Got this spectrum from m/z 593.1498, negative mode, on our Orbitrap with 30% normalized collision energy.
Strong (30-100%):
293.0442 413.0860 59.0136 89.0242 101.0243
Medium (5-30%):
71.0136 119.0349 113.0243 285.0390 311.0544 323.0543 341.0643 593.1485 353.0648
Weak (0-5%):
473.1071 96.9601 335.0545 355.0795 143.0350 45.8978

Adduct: [M-H]-
Formula: C27H30O15
Fragments: 413.0860 C21H17O9-, 293.0442 C17H9O5-, 59.0136 C2H3O2-
Class: Phenylpropanoids and polyketides > Flavonoids > Flavonoid glycosides
Np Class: Shikimates and Phenylpropanoids / Flavonoids
Smiles: O=c1cc(-c2ccc(O)cc2)oc2c(C3OC(CO)C(O)C(O)C3OC3OC(CO)C(O)C(O)C3O)c(O)cc(O)c12
